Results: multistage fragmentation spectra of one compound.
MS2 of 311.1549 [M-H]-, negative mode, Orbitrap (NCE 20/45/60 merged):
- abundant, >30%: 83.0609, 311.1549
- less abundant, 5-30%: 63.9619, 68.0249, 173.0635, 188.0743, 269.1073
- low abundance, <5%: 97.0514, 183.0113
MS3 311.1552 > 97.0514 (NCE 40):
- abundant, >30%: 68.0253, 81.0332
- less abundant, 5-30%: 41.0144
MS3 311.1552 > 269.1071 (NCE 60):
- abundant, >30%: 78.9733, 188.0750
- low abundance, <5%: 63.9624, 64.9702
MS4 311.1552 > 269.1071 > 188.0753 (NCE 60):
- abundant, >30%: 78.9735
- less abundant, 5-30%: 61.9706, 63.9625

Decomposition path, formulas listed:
C14H23N4O2S- -(C11H18O2S)-> C3H5N4-
C14H23N4O2S- -(C3H6)-> C11H17N4O2S- -(C3H3N3)-> C8H14NO2S-
1. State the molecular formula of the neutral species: C14H24N4O2S
2. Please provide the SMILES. CC(C)n1ncnc1CNS(=O)(=O)CC12CCC(CC1)C2
